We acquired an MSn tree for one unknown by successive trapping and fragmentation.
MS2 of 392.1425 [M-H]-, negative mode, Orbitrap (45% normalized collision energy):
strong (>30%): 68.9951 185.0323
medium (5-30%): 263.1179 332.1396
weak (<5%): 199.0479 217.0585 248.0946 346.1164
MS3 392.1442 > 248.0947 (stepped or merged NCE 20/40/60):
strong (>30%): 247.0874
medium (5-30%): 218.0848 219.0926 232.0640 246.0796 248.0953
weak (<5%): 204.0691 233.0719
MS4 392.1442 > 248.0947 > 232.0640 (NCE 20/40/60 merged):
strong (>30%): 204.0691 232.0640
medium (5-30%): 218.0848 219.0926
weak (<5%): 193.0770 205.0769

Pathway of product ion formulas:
C22H22N3O2S- -(C6H10NOS)-> C16H12N2O- -(CH4)-> C15H8N2O-
FORMULA: C22H23N3O2S
SMILES: COc1cccc(Nc2cc(C(=O)N3CCSCC3)nc3ccc(C)cc23)c1
NAME: N-(3-METHOXYPHENYL)-6-METHYL-2-(THIOMORPHOLINE-4-CARBONYL)QUINOLIN-4-AMINE
